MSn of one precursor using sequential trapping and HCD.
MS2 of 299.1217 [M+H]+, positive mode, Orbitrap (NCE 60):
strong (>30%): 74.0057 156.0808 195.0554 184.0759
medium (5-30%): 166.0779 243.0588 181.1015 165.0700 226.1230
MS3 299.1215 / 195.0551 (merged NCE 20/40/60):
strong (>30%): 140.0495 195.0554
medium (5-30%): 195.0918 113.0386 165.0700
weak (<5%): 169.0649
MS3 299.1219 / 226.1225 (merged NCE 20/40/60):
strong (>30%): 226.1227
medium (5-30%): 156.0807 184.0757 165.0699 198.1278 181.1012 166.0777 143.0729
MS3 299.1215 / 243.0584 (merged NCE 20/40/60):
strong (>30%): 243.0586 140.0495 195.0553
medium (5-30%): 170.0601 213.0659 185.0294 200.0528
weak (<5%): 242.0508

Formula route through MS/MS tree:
C17H19N2OS+, minus C5H12S gives C12H7N2O+
C17H19N2OS+, minus C4H8 gives C13H11N2OS+
1. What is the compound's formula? C17H18N2OS
2. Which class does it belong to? Organoheterocyclic compounds > Diazanaphthalenes
3. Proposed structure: CSc1nc(=O)c2c([nH]1)-c1ccccc1CC21CCCC1
